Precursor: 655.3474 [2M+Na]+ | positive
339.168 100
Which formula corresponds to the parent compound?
C18H24N2O3
Note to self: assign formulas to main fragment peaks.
339.168 C18H24N2NaO3+
How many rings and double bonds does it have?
8
MS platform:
Bruker timsTOF Pro 2
Which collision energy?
20 eV
CCS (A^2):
243.7
